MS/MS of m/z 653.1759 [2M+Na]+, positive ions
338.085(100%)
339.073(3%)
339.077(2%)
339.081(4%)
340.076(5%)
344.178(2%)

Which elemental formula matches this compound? C17H17NO3S
Unsaturation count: 10
MS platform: Bruker timsTOF Pro 2
Collision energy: 20 eV
CCS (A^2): 251.5
